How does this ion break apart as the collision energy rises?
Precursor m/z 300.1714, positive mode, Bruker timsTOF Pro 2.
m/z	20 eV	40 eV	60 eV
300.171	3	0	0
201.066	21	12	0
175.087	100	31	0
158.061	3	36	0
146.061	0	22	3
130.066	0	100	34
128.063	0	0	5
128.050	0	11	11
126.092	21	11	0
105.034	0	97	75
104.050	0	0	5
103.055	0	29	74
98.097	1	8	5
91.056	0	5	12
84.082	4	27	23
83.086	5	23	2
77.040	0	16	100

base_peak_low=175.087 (C10H11N2O+); base_peak_high=77.040 (C6H5+)
Adduct: [M+H]+
Formula: C17H21N3O2
Smiles: CC(C)C1CCN1C(=O)NCc1cc(-c2ccccc2)on1
